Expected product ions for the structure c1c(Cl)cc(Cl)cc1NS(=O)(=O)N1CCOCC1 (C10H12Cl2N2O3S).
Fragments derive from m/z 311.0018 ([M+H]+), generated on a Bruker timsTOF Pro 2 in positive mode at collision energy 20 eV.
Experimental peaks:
MINOR, <5% | 136.0234 / 159.9712
INTERMEDIATE, 5-30% | 87.0695 / 160.9786 / 177.9621 / 223.9363
DOMINANT, >30% | 84.0441 / 86.0602 / 150.0222
Ion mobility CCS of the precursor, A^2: 163.8
